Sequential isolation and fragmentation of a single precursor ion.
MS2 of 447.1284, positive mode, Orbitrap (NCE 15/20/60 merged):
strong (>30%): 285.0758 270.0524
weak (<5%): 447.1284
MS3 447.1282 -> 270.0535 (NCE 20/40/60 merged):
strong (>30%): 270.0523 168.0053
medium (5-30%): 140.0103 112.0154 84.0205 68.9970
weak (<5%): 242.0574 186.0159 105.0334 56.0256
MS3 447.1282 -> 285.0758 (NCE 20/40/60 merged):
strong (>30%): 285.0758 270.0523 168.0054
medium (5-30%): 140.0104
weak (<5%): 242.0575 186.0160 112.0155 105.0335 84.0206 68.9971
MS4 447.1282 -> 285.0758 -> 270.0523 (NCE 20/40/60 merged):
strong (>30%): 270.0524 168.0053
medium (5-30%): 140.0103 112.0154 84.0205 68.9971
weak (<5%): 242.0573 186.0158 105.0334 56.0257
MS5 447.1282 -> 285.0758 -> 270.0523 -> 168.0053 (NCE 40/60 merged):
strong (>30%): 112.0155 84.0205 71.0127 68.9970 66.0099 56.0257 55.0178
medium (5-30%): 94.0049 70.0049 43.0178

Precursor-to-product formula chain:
C22H23O10+ -(C7H13O5)-> C15H10O5+
C22H23O10+ -(C6H10O5)-> C16H13O5+ -(CH3)-> C15H10O5+
adduct	[M+H]+
formula	C22H22O10
class	Flavonoids
name	Oroxylin 7-O-glucoside
smiles	COc1c(OC2OC(CO)C(O)C(O)C2O)cc2oc(-c3ccccc3)cc(=O)c2c1O
